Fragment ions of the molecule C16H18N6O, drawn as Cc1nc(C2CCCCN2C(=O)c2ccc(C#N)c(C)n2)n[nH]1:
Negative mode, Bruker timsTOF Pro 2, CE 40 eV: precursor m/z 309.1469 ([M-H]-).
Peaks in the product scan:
117.046:139 119.060:40 121.064:101 132.057:177 148.087:999 160.053:73 191.095:165 200.086:59
CCS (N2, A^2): 184.6
